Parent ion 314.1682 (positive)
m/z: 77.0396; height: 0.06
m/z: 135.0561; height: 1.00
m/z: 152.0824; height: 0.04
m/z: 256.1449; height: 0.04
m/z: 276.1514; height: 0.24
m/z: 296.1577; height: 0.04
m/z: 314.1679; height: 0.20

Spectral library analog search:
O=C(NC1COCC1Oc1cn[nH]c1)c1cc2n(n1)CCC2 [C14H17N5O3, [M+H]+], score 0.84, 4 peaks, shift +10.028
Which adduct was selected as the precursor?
[M+H]+
Possible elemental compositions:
C17H25ClFNO (+0.2 ppm), C18H23N3S (-1.1 ppm), C15H21F2N3O2 (+2.4 ppm), C13H26F2NO3P (-2.9 ppm), C12H28ClN3O2S (+5.9 ppm); 25 CHNOPSFCl formulas within 10 ppm
Based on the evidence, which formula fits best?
C15H21F2N3O2
Structural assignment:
c1(C(=O)NCC(F)(F)C2(O)CCCCC2)n[nH]c2c1CCC2
Which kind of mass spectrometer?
Bruker timsTOF Pro 2
Which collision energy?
20/40/60 eV combined
Collision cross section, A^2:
172.1
